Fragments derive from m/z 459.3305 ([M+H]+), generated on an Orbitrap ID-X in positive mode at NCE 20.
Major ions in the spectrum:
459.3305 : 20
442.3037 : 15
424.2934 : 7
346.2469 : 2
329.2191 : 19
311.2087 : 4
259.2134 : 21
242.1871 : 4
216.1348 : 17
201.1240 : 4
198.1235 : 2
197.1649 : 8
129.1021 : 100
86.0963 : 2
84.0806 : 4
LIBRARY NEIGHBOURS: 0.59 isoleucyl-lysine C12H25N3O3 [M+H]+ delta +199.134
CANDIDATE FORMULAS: C26H47FO3S (+0.5 ppm), C25H46O7 (-2.5 ppm), C21H42N6O5 (+3.4 ppm); 23 CHNOPSFCl formulas within 5 ppm
FORMULA: C21H42N6O5
FRAGMENTS: 442.3037 C21H40N5O5+, 424.2934 C21H38N5O4+, 329.2191 C15H29N4O4+, 259.2134 C12H27N4O2+, 216.1348 C9H18N3O3+, 197.1649 C11H21N2O+, 129.1021 C6H13N2O+, 84.0806 C5H10N+
RDBE: 4
SMILES: CC(C)CC(N)C(=O)NC(CO)C(=O)NC(CCCCN)C(=O)NC(CC(C)C)C(N)=O
NAME: LSKL, Inhibitor of Thrombospondin (TSP-1)
